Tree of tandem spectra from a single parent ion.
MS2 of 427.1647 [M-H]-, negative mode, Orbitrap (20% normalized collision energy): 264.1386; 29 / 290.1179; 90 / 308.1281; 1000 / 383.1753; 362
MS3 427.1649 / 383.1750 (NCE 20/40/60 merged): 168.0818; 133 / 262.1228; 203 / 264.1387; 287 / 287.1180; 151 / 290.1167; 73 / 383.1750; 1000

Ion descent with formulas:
C26H23N2O4-, minus CO2 gives C25H23N2O2-
{"formula": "C26H24N2O4", "smiles": "O=C(Nc1ccccc1)Nc1ccc(-c2ccc(C(=O)C3CCCC3C(=O)O)cc2)cc1"}
